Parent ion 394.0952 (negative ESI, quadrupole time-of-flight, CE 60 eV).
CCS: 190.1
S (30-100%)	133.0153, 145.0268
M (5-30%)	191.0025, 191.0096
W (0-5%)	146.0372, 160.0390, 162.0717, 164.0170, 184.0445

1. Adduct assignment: [M-H]-
2. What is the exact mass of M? 395.1028
3. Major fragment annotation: 191.0025 C7H3N4OS-; 145.0268 C7H4F3-
4. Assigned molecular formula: C17H16F3N5OS
5. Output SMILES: CC(c1cccc(C(F)(F)F)c1)N(C)C(=O)Nc1c[nH]nc1-c1nccs1
